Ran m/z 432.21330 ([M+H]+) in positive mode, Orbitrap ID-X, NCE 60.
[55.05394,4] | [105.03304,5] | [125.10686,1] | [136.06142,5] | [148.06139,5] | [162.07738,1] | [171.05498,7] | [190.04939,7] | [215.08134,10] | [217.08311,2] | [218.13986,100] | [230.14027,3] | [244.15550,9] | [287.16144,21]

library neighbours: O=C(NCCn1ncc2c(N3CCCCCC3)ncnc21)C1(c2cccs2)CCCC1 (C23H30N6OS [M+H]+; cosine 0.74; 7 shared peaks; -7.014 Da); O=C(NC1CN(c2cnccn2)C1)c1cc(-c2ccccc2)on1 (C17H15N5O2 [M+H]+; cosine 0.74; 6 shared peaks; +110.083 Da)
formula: C23H25N7O2
fragments: 287.16144 C14H19N6O+; 244.15550 C13H18N5+; 218.13986 C11H16N5+; 215.08134 C12H11N2O2+; 171.05498 C10H7N2O+
smiles: c1ccccc1-c1cc(C(=O)NCCn2ncc3c(N4CCCCCC4)ncnc32)no1
